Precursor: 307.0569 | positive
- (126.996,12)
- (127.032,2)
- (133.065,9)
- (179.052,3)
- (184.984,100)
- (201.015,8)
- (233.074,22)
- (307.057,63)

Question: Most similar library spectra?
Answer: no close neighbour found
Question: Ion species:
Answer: [M+H]+
Question: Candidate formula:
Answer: C14H14N2O2S2
Question: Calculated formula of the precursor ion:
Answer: C14H15N2O2S2+
Question: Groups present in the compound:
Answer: lactam; thioether; benzene ring; thiazole
Question: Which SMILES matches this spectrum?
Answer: CCOc1ccccc1C1SCC(=O)N1c1nccs1
Question: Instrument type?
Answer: Orbitrap ID-X
Question: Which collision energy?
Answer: 15% (normalized)
